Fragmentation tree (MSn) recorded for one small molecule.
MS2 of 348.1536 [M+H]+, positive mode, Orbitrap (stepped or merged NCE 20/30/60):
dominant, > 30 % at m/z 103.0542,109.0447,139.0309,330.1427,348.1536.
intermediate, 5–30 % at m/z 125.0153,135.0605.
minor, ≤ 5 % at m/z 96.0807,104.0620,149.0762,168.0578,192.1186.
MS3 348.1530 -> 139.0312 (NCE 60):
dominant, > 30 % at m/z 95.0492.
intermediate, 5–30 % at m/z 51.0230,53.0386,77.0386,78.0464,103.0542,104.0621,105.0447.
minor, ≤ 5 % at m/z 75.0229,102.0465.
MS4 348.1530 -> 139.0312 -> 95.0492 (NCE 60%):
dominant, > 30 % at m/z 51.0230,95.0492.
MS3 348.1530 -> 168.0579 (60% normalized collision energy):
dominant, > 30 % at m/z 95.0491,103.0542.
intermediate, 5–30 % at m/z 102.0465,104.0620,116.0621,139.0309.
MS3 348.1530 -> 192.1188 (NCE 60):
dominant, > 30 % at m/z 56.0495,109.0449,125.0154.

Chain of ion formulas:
C20H24ClFNO+ -(C12H16FNO)-> C8H8Cl+
C20H24ClFNO+ -(C11H13FO)-> C9H11ClN+
C20H24ClFNO+ -(C8H9ClO)-> C12H15FN+
1. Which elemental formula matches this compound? C20H23ClFNO
2. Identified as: Eliprodil
3. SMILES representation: OC(CN1CCC(Cc2ccc(F)cc2)CC1)c1ccc(Cl)cc1
